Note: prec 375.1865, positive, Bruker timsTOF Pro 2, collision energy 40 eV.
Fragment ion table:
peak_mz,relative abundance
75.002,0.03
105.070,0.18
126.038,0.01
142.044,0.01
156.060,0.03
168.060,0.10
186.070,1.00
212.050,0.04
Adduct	[M+H]+
Formula	C19H26N4O2S
Groups	urea; benzene ring
Smiles	c1(CNC(=O)Nc2nnc(C3CCOCC3)s2)ccccc1CC(C)C
